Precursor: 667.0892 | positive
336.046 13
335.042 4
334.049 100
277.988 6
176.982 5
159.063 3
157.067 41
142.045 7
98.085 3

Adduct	[2M+H]+
Formula	C12H13F2N3O2S2
Smiles	C(C)(C)(C)c1nnc(NS(=O)(=O)c2c(F)cccc2F)s1
Instrument	Bruker timsTOF Pro 2
Collision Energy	60 eV
Ccs	241.1
